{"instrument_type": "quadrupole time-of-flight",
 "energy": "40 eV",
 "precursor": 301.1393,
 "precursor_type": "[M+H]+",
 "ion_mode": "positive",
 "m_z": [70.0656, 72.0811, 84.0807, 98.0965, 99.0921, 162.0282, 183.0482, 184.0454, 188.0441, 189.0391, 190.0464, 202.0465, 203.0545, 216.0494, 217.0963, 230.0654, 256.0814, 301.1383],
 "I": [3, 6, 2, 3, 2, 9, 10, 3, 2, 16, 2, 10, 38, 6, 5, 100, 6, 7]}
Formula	C12H15F3N6
Smiles	CCN1CCN(c2cc(C(F)(F)F)nc3ncnn23)CC1
